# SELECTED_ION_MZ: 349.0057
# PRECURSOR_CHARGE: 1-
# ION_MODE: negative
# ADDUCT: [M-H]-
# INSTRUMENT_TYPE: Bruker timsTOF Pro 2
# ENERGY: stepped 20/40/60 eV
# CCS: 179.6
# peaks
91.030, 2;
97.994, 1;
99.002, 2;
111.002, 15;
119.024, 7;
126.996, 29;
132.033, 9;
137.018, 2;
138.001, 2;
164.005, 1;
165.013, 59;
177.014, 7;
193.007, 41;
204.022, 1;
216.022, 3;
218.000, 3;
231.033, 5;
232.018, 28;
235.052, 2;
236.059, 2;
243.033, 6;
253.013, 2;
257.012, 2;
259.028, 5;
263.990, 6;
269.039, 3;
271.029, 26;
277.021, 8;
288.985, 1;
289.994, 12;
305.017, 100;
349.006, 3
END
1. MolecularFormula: C15H11ClN2O4S
2. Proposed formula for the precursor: C15H10ClN2O4S-
3. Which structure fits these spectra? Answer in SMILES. O=C(NCc1nc(C(=O)O)cs1)C1=Cc2cc(Cl)ccc2OC1
